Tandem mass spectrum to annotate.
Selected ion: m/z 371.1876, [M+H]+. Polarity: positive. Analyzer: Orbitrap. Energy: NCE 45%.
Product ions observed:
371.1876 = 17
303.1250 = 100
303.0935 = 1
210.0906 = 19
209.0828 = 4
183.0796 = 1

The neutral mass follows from [M+H]+ as 371.1876 - 1.0073 = 370.1803 Da.
Of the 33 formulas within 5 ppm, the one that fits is C23H22N4O (+2.6 ppm, RDBE 15).
Interpreting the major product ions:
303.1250 C18H15N4O+, loss of C5H8
209.0828 C12H9N4+, loss of C11H14O
Substructure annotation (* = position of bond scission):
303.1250 *n1cc(-c2ccc(Oc3ccccc3)cc2)c2c(N)ncnc21
209.0828 *c1ccc(-c2cn(*)c3ncnc(N)c23)cc1
Answer: C23H22N4O, Nc1ncnc2c1c(-c1ccc(Oc3ccccc3)cc1)cn2C1CCCC1
What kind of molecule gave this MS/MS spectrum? Benzenoids > Benzene and substituted derivatives > Diphenylethers
